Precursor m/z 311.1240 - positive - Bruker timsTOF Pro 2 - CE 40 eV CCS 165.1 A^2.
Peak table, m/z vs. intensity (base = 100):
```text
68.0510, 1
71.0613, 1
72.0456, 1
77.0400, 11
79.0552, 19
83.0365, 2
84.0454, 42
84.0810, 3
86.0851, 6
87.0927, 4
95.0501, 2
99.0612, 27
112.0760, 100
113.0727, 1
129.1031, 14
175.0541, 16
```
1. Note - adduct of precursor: [M+H]+
2. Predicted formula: C12H20F2N2O3S
3. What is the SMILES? CCN1CC(NS(=O)(=O)CC2CCCC2(F)F)CC1=O
4. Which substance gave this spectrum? 1-(2,2-difluorocyclopentyl)-N-(1-ethyl-5-oxopyrrolidin-3-yl)methanesulfonamide
